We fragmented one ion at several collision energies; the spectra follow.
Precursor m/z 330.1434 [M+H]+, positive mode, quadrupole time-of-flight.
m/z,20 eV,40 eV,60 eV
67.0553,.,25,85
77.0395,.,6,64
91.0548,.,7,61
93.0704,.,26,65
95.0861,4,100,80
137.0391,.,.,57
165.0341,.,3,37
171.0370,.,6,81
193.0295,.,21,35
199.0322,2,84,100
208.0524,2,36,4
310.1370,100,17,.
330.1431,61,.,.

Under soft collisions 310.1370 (C15H18F2N3O2+) leads; under hard collisions 199.0322 (C8H5F2N2O2+) leads.
Q: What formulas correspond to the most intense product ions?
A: 310.1370 C15H18F2N3O2+; 208.0524 C9H7FN3O2+; 199.0322 C8H5F2N2O2+; 95.0861 C7H11+; 93.0704 C7H9+; 91.0548 C7H7+; 67.0553 C5H7+
Q: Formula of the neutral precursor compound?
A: C15H18F3N3O2
Q: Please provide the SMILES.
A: COc1ccc(NC(=O)N2CCC(C3CC3)C2)c(C(F)(F)F)n1
Q: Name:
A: 3-cyclopropyl-N-[6-methoxy-2-(trifluoromethyl)pyridin-3-yl]pyrrolidine-1-carboxamide
